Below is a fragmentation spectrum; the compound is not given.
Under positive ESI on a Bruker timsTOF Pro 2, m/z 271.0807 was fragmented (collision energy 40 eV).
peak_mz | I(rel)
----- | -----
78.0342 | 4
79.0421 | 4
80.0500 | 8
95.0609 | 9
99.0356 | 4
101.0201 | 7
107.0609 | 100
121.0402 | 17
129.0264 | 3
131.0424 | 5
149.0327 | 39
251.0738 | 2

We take [M+H]+, so the intact neutral weighs 271.0807 - 1.0073 = 270.0734 Da.
Of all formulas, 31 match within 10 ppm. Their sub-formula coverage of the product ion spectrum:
C11H9F3N4O +2.1 ppm, 100%
C9H6N10O +3.0 ppm, 97%
C8H11ClN8O -3.7 ppm, 97%
Only C11H9F3N4O explains m/z 99.0356, assigning it to C4H4FN2+; C9H6N10O does not.
C11H9F3N4O accounts for the largest share of fragment intensity and is selected (+2.1 ppm, RDBE 8).
Main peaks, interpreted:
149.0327 C5H4F3N2+, loss of C6H6N2O
121.0402 C6H5N2O+, loss of C5H5F3N2
107.0609 C6H7N2+, loss of C5H3F3N2O
99.0356 C4H4FN2+, loss of C7H6F2N2O
95.0609 C5H7N2+, loss of C6H3F3N2O
80.0500 C5H6N+, loss of C6H4F3N3O
78.0342 C5H4N+, loss of C6H6F3N3O
Identified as O=C(Cn1ccc(C(F)(F)F)n1)Nc1cccnc1 (molecular formula C11H9F3N4O).
